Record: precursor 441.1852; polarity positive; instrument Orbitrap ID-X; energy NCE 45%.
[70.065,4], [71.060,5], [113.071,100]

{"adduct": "[M+H]+", "candidate_formulas": "C24H26ClFN4O (0.0 ppm), C11H27F3N8O5S (+0.5 ppm), C17H25F5N6S (-0.5 ppm); 102 CHNOPSFCl formulas within 5 ppm", "formula": "C24H26ClFN4O", "fragments": "113.071 C5H9N2O+, 71.060 C3H7N2+, 70.065 C4H8N+", "class": "Organoheterocyclic compounds > Pyrroles > Substituted pyrroles", "groups": "tertiary amine, urea, benzene ring, indole, piperidine, aryl fluoride, aryl chloride", "smiles": "O=C1NCCN1CCN1CCC(c2cn(-c3ccc(F)cc3)c3ccc(Cl)cc23)CC1", "name": "Sertindole"}
